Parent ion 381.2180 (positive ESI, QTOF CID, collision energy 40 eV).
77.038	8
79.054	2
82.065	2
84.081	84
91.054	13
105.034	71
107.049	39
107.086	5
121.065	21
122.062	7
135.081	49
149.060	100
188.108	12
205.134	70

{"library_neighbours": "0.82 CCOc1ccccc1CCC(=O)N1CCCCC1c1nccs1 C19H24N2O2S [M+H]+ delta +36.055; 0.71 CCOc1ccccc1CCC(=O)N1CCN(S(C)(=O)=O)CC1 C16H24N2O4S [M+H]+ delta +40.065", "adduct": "[M+H]+", "candidate_formulas": "C17H34Cl2N4O (-0.6 ppm), C23H28N2O3 (+1.9 ppm), C19H32F3O2P (+4.0 ppm), C20H29F5O (-8.2 ppm); 53 CHNOPSFCl formulas within 10 ppm", "formula": "C23H28N2O3", "fragments": "149.060 C9H9O2+, 105.034 C7H5O+, 84.081 C5H10N+", "diagnostic_ions": "105.034 = benzoyl; 91.054 = benzyl/tropylium; 84.081 = tetrahydropyridinium (piperidine type); 77.038 = phenyl", "smiles": "CCOc1ccccc1CCC(=O)N1CCC(NC(=O)c2ccccc2)CC1"}
